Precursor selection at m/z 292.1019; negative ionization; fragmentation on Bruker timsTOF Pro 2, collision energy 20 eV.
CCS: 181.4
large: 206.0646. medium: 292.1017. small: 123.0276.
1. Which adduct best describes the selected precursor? [M-H]-
2. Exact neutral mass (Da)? 293.1086
3. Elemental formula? C15H19NO3S
4. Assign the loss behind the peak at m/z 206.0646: C4H6O2
5. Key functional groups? carboxylic acid; amide; thiophene
6. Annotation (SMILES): CC(CN(C(=O)C1CC1c1ccsc1)C1CC1)C(=O)O
